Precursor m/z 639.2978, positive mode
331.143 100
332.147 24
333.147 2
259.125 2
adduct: [2M+Na]+
neutral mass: 308.1536
formula: C16H21FN2O3
precursor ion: C32H42F2N4NaO6+
instrument: Bruker timsTOF Pro 2
collision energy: 60 eV
ccs: 241.3
